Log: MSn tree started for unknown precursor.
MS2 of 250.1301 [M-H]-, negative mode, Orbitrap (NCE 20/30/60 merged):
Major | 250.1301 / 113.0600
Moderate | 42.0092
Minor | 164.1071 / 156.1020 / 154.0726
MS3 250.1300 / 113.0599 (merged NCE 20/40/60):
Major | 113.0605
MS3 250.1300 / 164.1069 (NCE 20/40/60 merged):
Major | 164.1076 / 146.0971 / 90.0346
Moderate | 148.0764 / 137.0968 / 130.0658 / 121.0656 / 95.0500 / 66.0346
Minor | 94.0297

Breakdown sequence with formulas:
C11H16N5O2-, minus C5H7N5 gives C6H9O2-
Q: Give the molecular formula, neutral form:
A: C11H17N5O2
Q: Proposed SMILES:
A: CC1(C)CC1C(=O)N1CCOC(c2nn[nH]n2)C1
Q: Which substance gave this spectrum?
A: 4-[(1S)-2,2-dimethylcyclopropanecarbonyl]-2-(1H-1,2,3,4-tetrazol-5-yl)morpholine
